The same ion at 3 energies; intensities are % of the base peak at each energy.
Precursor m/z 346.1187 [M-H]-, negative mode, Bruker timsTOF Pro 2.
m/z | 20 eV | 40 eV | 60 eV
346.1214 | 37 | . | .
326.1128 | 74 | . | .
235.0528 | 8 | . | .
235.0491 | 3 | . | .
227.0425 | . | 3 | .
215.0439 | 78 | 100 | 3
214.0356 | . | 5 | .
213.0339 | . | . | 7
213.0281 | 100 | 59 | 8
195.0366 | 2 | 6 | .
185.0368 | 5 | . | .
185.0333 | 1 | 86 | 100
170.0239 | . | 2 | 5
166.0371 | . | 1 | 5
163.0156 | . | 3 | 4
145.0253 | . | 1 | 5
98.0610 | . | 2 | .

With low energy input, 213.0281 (C9H4F3N2O-) is the prominent product ion; with high energy input, 185.0333 (C8H4F3N2-) is.
Formula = C15H17F4N3O2
Smiles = FC(F)(F)c1ccc(F)c(NCC(=O)N2CCCC(C(N)=O)C2)c1
